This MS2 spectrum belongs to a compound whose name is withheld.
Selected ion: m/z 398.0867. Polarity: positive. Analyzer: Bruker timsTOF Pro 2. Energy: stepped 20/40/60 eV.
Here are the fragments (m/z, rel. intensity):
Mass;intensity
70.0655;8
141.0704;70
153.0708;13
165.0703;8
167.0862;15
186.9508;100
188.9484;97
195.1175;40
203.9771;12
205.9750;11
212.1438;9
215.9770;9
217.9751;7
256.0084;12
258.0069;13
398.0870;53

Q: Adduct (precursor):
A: [M+H]+
Q: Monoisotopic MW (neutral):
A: 397.0790
Q: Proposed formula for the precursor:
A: C20H21BrN3O+
Q: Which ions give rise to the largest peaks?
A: 256.0084 C9H11BrN3O+, 212.1438 C15H18N+, 203.9771 C5H7BrN3O+, 195.1175 C15H15+, 186.9508 C5H4BrN2O+, 167.0862 C13H11+, 153.0708 C12H9+, 141.0704 C11H9+
Q: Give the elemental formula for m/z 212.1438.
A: C15H18N+
Q: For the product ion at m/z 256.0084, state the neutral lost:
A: C11H10
Q: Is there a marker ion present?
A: 70.0655 = pyrrolinium (proline/pyrrolidine immonium)
Q: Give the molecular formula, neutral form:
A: C20H20BrN3O
Q: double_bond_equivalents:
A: 12
Q: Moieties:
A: amide, benzene ring, pyrrolidine, pyrazole, aryl bromide
Q: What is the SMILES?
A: Cc1n[nH]c(C(=O)N2CCCC2Cc2cccc3ccccc23)c1Br
Q: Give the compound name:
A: 4-bromo-3-methyl-5-{2-[(naphthalen-1-yl)methyl]pyrrolidine-1-carbonyl}-1H-pyrazole
